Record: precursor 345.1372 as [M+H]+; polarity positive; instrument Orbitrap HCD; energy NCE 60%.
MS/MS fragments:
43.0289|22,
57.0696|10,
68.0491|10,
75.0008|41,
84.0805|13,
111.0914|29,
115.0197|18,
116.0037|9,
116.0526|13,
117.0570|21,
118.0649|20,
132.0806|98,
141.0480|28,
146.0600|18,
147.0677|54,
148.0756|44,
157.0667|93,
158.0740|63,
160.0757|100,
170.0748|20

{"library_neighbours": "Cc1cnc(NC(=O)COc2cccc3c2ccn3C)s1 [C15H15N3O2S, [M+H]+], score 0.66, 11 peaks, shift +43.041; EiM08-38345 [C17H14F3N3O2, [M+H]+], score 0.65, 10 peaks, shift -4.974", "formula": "C17H20N4O2S", "fragments": "160.0757 C10H10NO+, 158.0740 C6H12N3S+, 157.0667 C6H11N3S+, 147.0677 C9H9NO+, 132.0806 C9H10N+", "groups": "amide; benzene ring; indole", "name": "N-(5-isobutyl-1,3,4-thiadiazol-2-yl)-2-[(1-methyl-1H-indol-4-yl)oxy]acetamide", "smiles": "CC(C)Cc1nnc(NC(=O)COc2cccc3c2ccn3C)s1"}
